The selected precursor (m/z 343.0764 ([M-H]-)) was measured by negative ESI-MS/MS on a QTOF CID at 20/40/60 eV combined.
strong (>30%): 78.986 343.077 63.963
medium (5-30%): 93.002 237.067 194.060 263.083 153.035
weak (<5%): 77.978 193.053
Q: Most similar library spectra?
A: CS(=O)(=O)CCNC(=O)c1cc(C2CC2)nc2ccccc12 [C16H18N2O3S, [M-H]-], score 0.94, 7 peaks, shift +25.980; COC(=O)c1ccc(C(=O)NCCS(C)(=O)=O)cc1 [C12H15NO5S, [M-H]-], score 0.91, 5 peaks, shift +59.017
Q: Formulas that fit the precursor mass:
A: C17H16N2O4S (+1.7 ppm), C18H12N6S (-2.1 ppm), C15H13FN6OS (-5.5 ppm); 99 CHNOPSFCl formulas within 10 ppm
Q: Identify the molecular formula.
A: C17H16N2O4S
Q: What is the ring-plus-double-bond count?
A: 11
Q: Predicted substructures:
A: amide, sulfone, benzene ring
Q: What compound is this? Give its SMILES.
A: CS(=O)(=O)CCNC(=O)c1ccc2noc(-c3ccccc3)c2c1
Q: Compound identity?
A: N-(2-methanesulfonylethyl)-3-phenyl-2,1-benzoxazole-5-carboxamide
